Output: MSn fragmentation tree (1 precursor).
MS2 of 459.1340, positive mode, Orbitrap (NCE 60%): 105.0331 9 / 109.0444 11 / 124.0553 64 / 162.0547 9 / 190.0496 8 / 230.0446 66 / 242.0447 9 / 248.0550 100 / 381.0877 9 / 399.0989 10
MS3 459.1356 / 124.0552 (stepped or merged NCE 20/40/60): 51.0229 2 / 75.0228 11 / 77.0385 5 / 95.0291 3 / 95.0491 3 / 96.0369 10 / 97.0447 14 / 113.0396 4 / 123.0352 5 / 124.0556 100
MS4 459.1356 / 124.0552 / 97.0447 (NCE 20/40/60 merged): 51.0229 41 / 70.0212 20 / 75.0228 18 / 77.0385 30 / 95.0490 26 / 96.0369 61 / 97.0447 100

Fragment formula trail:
C26H20FN2O5+, minus C19H13NO5 gives C7H7FN+, minus CHN gives C6H6F+
Ion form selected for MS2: [M+H]+. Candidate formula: C26H19FN2O5. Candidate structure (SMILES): O=C(Cn1cc(C(=O)c2ccccc2)c(=O)c2cc3c(cc21)OCCO3)Nc1ccc(F)cc1.
